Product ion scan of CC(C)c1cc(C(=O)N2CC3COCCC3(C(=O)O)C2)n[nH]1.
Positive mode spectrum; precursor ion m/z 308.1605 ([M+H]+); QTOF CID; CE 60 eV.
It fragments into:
strong (>30%): 137.071 [C7H9N2O+]
medium (5-30%): 94.054 [C5H6N2+] 122.048 [C6H6N2O+]
weak (<5%): 126.092 [C7H12NO+]
CCS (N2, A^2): 173.1
